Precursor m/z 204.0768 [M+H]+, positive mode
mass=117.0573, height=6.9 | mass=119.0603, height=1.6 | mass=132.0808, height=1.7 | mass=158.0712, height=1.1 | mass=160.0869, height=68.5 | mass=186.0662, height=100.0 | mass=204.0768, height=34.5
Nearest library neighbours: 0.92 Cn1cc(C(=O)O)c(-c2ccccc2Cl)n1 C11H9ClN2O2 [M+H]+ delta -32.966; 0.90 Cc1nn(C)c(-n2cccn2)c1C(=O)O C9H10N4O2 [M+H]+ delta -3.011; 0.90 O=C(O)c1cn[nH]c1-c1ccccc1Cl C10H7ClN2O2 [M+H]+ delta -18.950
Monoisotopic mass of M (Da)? 203.0695
Formulas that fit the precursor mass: C10H9N3O2 (+0.2 ppm), C7H13ClF3N (+3.3 ppm), C5H12F3N3S (-4.3 ppm); 4 CHNOPSFCl formulas within 5 ppm
Q: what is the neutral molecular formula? C10H9N3O2
What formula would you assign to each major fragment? 186.0662 C10H8N3O+; 160.0869 C9H10N3+
Name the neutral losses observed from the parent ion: H2O (water) to 186.0662; CO2 (carbon dioxide) to 160.0869
Determine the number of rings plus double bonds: 8
What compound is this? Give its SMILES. Cc1cc(C(=O)O)nn1-c1ccccn1
MS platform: Orbitrap ID-X
Which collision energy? NCE 20
